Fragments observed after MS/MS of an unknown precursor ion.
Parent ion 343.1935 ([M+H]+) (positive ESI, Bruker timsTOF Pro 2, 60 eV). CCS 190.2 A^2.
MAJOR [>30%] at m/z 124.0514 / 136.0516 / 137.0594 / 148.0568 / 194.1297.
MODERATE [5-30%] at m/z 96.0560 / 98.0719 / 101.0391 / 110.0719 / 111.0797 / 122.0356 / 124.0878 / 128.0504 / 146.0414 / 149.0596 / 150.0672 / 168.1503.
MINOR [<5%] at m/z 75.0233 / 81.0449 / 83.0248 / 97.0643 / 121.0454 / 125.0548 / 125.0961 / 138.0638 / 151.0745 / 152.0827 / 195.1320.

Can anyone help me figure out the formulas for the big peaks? 194.1297 C10H16N3O+, 148.0568 C9H7FN+, 137.0594 C6H7N3O+, 136.0516 C6H6N3O+, 124.0514 C5H6N3O+
What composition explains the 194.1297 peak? C10H16N3O+
Based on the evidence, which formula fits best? C19H23FN4O
Q: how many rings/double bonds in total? 10
Candidate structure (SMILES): CC(C)CCc1cc(NC(=O)Cc2c[nH]c3cc(F)ccc23)n(C)n1
